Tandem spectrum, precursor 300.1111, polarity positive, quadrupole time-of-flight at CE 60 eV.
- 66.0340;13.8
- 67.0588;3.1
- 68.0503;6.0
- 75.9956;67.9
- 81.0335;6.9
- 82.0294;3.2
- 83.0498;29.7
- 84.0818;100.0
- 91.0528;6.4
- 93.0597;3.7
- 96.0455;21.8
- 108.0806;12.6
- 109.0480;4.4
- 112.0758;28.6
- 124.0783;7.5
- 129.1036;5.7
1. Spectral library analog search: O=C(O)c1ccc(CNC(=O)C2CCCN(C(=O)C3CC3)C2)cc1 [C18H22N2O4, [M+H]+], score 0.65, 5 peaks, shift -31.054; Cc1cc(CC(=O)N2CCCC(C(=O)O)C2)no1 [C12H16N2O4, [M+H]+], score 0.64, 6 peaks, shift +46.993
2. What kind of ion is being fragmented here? [M+H]+
3. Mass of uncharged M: 299.1037
4. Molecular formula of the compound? C13H18ClN3O3
5. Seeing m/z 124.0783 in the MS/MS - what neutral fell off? C6H9ClN2O2
6. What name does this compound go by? (3S,4S)-1-[3-(5-chloro-3-methyl-1,2-oxazol-4-yl)propanoyl]-4-methylpyrrolidine-3-carboxamide
7. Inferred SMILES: Cc1noc(Cl)c1CCC(=O)N1CC(C)C(C(N)=O)C1
